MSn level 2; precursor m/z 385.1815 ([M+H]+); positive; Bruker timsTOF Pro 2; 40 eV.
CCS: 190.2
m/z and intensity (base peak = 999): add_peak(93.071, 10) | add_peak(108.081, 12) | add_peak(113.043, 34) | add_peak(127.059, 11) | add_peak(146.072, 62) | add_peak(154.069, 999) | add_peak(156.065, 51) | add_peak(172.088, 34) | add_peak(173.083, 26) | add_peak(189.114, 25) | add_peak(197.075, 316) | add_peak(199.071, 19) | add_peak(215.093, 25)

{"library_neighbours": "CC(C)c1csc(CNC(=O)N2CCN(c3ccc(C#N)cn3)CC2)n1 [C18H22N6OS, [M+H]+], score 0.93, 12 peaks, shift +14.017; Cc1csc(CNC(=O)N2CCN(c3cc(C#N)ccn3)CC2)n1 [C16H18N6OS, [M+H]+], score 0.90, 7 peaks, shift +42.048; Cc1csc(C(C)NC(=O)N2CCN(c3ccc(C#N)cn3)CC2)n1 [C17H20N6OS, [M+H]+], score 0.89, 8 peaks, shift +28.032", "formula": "C19H24N6OS", "fragments": "197.075 C9H13N2OS+, 172.088 C10H10N3+, 154.069 C8H12NS+, 146.072 C8H8N3+", "smiles": "CC(C)(C)c1csc(CNC(=O)N2CCN(c3ccc(C#N)cn3)CC2)n1", "name": "N-[(4-tert-butyl-1,3-thiazol-2-yl)methyl]-4-(5-cyanopyridin-2-yl)piperazine-1-carboxamide"}
